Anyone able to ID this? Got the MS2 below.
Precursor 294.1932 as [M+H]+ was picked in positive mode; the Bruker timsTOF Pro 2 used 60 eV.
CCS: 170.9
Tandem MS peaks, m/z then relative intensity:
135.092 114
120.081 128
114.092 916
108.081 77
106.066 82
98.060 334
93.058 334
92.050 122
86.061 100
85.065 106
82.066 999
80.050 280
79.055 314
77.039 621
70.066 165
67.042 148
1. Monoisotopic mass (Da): 293.1852
2. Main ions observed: 114.092 C6H12NO+; 98.060 C5H8NO+; 93.058 C6H7N+; 82.066 C5H8N+; 79.055 C6H7+
3. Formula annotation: C14H23N5O2
4. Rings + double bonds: 6
5. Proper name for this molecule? 1-{[1-(cyclopropylmethyl)-1H-1,2,3-triazol-4-yl]methyl}-2-(methoxymethyl)pyrrolidine-2-carboxamide
6. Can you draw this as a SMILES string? C1CC1Cn1cc(CN2CCCC2(COC)C(N)=O)nn1
